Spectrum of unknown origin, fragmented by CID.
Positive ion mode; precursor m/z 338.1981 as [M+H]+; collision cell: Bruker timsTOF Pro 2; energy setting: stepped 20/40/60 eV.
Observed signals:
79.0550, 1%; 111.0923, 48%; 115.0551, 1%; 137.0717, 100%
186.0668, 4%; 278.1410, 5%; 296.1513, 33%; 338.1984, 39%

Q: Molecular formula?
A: C19H23N5O
Q: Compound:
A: 1,3,5-trimethyl-N-[3-phenyl-1-(propan-2-yl)-1H-pyrazol-5-yl]-1H-pyrazole-4-carboxamide
Q: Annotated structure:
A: Cc1nn(C)c(C)c1C(=O)Nc1cc(-c2ccccc2)nn1C(C)C
